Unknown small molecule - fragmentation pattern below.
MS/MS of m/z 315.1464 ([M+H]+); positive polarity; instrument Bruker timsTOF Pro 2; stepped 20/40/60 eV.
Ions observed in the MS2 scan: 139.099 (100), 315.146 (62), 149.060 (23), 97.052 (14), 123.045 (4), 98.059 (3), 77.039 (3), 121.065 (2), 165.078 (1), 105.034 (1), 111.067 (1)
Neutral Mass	314.1379
Diagnostic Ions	77.039 = phenyl
Formula	C16H18N4O3
Groups	amide; benzene ring
Name	2-(2,3-dihydro-1,4-benzodioxin-6-yl)-N-{5H,6H,7H,8H-[1,2,4]triazolo[4,3-a]pyridin-3-yl}acetamide
Smiles	C1CCCn2c1nnc2NC(=O)Cc1ccc2c(c1)OCCO2
